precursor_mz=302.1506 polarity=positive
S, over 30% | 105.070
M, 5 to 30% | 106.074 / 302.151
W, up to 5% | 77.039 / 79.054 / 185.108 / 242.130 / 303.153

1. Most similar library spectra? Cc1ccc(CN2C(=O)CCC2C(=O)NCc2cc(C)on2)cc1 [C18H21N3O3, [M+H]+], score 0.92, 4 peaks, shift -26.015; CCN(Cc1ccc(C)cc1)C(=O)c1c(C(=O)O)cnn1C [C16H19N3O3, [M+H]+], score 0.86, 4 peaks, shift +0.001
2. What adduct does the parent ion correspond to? [M+H]+
3. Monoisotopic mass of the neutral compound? 301.1426
4. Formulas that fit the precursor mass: C16H19N3O3 (+2.3 ppm), C14H16FN7 (-6.0 ppm), C10H24ClN3O5 (+9.5 ppm); 30 CHNOPSFCl formulas within 10 ppm
5. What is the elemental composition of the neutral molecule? C16H19N3O3
6. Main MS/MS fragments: 105.070 C8H9+
7. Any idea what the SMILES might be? COC(=O)CN(Cc1ccccc1C)C(=O)Cn1cccn1
8. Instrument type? Bruker timsTOF Pro 2
9. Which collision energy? 20 eV
10. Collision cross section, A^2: 167.9
